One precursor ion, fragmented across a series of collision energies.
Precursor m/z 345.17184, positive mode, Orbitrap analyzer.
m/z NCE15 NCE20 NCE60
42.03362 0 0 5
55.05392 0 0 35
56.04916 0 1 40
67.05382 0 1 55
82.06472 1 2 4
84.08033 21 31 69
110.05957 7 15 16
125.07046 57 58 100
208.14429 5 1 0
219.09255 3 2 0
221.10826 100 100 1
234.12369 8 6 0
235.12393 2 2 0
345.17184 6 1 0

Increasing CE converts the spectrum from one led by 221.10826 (C12H14FN2O+) to one led by 125.07046 (C6H9N2O+).
{"adduct": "[M+H]+", "fragments": "221.10826 C12H14FN2O+; 125.07046 C6H9N2O+; 110.05957 C6H8NO+; 84.08033 C5H10N+; 67.05382 C5H7+; 56.04916 C3H6N+; 55.05392 C4H7+", "formula": "C18H21FN4O2", "smiles": "C1CN(C(=O)Nc2ccccc2F)CCC1Oc1ncc(CC)cn1"}
